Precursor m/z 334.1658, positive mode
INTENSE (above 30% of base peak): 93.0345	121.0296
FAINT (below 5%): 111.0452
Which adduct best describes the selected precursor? [M+H]+
So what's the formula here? C18H23NO5
Which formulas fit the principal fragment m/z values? 121.0296 C7H5O2+, 93.0345 C6H5O+
What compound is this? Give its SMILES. O=C(O)C1COCCN1C(=O)c1cccc(OC2CCCCC2)c1
MS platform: Bruker timsTOF Pro 2
Energy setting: 60 eV
Collision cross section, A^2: 185.6
